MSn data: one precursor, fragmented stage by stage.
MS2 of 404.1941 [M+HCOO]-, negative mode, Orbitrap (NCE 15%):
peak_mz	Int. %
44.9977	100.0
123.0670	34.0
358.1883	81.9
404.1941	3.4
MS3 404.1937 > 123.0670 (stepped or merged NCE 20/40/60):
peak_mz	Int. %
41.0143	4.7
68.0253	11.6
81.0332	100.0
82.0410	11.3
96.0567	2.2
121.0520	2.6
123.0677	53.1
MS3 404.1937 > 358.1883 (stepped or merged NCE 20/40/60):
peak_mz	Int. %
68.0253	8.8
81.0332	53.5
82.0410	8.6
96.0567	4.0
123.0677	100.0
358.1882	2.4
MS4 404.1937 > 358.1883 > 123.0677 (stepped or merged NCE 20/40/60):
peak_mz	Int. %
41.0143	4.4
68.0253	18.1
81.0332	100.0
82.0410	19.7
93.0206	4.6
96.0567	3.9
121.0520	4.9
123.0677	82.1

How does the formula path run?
C19H26N5O5- -(C14H19NO5)-> C5H7N4-
C19H26N5O5- -(CH2O2)-> C18H24N5O3- -(C13H17NO3)-> C5H7N4-
Best-fit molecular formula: C18H25N5O3. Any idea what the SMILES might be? COc1ccc(CC(C)CNC(=O)N2CCn3cnnc3C2)cc1OC.
